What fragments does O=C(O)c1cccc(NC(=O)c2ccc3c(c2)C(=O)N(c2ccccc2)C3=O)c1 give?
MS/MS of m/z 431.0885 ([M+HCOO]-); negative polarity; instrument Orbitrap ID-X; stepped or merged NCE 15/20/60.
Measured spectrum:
Faint, below 5%: 119.0135, 265.0613
Moderate, 5-30%: 41.9980, 92.0499, 118.0293, 162.0188, 194.0598, 196.0757, 222.0551
Intense, above 30% of base peak: 240.0657, 385.0831
